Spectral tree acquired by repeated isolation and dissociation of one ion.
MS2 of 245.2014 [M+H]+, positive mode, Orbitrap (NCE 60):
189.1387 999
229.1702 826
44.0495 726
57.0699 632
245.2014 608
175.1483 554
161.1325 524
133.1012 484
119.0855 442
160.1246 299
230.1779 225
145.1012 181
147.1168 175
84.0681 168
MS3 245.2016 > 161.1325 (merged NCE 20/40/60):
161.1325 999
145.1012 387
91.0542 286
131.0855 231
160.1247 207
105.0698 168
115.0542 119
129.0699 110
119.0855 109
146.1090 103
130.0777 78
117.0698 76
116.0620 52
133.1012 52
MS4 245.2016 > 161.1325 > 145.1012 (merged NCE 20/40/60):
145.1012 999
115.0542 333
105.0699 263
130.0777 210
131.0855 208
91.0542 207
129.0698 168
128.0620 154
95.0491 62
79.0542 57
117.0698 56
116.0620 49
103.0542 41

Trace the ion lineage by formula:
C16H25N2+ -(C4H8N2)-> C12H17+ -(CH4)-> C11H13+
- What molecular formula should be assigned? C16H24N2
- Compound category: Benzene and substituted derivatives / Phenylpropanes
- Identify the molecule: xylometazoline
- Annotated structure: Cc1cc(C(C)(C)C)cc(C)c1CC1=NCCN1
